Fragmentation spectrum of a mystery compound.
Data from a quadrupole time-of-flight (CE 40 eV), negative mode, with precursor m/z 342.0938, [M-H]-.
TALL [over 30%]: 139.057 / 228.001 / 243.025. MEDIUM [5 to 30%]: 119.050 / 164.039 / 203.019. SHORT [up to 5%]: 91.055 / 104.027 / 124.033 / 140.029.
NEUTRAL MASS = 343.1002
FORMULA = C14H18FN3O4S
RDBE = 7
GROUPS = methoxy, aniline nitrogen, sulfonamide, benzene ring, aryl fluoride
SMILES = COc1ccc(S(=O)(=O)Nc2nnc(C(C)(C)C)o2)c(C)c1F
